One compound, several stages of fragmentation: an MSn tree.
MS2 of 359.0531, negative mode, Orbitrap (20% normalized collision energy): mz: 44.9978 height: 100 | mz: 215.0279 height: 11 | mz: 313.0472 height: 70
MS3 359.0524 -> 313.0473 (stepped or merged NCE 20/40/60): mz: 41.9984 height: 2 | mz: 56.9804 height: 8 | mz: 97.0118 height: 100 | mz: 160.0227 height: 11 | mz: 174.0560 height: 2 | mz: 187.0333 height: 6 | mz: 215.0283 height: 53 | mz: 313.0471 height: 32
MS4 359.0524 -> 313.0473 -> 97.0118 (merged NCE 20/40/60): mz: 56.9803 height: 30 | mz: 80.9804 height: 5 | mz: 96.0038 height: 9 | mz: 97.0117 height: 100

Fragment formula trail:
C17H15N2O3S2- -(CH2O2)-> C16H13N2OS2- -(C11H8N2OS)-> C5H5S-
Adduct	[M+HCOO]-
Formula	C16H14N2OS2
Smiles	Cc1ccc(C(=O)NCc2cncc(-c3cccs3)c2)s1
